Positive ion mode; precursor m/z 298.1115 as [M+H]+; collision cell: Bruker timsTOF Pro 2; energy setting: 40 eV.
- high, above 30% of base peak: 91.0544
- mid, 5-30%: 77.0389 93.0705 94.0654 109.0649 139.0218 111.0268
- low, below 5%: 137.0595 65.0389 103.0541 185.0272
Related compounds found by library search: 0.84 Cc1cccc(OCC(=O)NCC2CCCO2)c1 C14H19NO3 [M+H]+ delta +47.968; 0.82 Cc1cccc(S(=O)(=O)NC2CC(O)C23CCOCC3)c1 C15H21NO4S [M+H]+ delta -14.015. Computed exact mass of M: 297.1035. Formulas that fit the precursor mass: C9H14F3N5O3 (-2.2 ppm), C14H19NO4S (+2.5 ppm), C7H14ClF2N9 (+4.5 ppm), C12H16FN5OS (-5.8 ppm); 30 CHNOPSFCl formulas within 10 ppm. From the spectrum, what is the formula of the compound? C14H19NO4S. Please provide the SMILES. COc1ccc(C)cc1S(=O)(=O)N1CC(O)(C2CC2)C1.
